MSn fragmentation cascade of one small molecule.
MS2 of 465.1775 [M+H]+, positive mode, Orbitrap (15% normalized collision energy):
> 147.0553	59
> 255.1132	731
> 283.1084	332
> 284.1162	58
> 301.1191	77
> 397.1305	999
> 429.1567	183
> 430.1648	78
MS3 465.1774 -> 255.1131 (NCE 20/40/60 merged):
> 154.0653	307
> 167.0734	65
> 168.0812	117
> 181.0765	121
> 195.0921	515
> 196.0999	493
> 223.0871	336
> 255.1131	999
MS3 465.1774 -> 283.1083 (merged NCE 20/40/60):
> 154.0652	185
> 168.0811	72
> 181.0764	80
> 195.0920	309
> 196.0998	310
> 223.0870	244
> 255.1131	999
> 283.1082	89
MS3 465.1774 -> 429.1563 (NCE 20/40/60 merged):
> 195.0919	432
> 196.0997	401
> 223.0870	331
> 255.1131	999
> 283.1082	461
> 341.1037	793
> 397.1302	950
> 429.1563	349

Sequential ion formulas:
C24H25N4O6+ -(C9H10N2O4)-> C15H15N2O2+
C24H25N4O6+ -(C8H10N2O3)-> C16H15N2O3+
C24H25N4O6+ -(H4O2)-> C24H21N4O4+
FORMULA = C24H24N4O6
SMILES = C1(C)(C)C(=O)N2c3ccccc3C(O)(CC(C(=O)OC)n3cnc4ccccc4c3=O)C2N1O
NAME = Tryptoquivaline R
